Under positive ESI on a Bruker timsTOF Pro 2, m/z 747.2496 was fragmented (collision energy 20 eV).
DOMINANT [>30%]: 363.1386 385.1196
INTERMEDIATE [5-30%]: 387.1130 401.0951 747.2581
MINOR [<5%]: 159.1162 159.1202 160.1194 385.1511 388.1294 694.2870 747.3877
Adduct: [2M+Na]+
Formula: C18H22N2O4S
Groups: amide; sulfonamide; benzene ring; furan
Smiles: CNS(=O)(=O)c1cc(C(=O)NC2(c3cccc(C)c3)CCCC2)co1
